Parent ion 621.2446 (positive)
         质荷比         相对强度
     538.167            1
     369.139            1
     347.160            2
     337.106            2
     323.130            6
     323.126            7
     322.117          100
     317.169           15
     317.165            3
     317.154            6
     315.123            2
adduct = [2M+Na]+
neutral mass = 299.1270
formula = C16H17N3O3
fragments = 322.117 C16H17N3NaO3+
instrument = Bruker timsTOF Pro 2
collision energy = 20 eV
ccs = 239.3
